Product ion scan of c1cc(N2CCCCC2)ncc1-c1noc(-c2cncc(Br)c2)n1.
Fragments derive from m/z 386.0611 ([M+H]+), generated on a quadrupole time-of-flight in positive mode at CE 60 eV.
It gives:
Ion m/z;Abundance (%);Annotation
329.999;18;C13H9BrN5O+
204.114;31;
202.098;25;
183.940;27;
174.066;26;
155.944;41;C5H3BrN+
148.051;100;C7H6N3O+
136.051;21;
132.056;16;
Collision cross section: 190.5
